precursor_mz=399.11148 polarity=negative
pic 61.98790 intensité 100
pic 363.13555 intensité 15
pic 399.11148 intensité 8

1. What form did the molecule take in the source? [M+Cl]-
2. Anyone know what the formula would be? C21H20N2O4
3. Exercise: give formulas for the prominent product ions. 363.13555 C21H19N2O4-
4. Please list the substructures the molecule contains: amide, methoxy, benzene ring, furan
5. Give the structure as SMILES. COc1ccc(CC(=O)Nc2cccc(C(=O)NCc3ccco3)c2)cc1
6. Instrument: Orbitrap ID-X
7. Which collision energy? stepped or merged NCE 15/20/60
